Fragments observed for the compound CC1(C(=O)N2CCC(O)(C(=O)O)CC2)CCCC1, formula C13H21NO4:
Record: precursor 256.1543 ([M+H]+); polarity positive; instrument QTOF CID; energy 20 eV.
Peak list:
Intense (30-100%): [83.086 [C6H11+], 256.155 [C13H22NO4+]]
Moderate (5-30%): [111.081 [C7H11O+], 128.072 [C6H10NO2+], 146.082 [C6H12NO3+]]
Faint (0-5%): [100.076 [C5H10NO+]]
Ion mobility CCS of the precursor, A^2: 157.4
